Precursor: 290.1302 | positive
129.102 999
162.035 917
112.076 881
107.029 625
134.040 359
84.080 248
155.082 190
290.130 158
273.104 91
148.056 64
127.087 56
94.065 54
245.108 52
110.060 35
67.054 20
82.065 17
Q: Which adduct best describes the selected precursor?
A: [M+H]+
Q: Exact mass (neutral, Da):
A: 289.1227
Q: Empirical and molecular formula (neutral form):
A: C15H16FN3O2
Q: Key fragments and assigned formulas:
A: 162.035 C9H5FNO+, 134.040 C8H5FN+, 129.102 C6H13N2O+, 112.076 C6H10NO+, 84.080 C5H10N+
Q: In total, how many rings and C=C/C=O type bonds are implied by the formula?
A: 9
Q: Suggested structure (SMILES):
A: NC(=O)C1CCN(C(=O)c2cc3cc(F)ccc3[nH]2)CC1
Q: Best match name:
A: 1-(5-fluoro-1H-indole-2-carbonyl)piperidine-4-carboxamide
Q: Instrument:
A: Bruker timsTOF Pro 2
Q: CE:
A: 20/40/60 eV combined
Q: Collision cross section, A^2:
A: 165.8
